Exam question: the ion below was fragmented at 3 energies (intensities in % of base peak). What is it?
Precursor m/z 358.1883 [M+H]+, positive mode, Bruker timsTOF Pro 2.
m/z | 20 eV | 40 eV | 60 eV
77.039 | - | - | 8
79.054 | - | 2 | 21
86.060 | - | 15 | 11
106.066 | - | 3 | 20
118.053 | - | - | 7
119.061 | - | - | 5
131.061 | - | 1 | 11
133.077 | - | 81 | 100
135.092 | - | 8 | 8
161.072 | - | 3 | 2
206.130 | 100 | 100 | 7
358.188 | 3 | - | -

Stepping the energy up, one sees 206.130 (C11H16N3O+) lose its lead to 133.077 (C8H9N2+).
Fragments: 206.130 C11H16N3O+, 133.077 C8H9N2+, 131.061 C8H7N2+, 106.066 C7H8N+, 86.060 C4H8NO+
Formula: C18H23N5O3
Smiles: COc1ccnc(C(=O)NC2CCCc3cn(CC(=O)N(C)C)nc32)c1
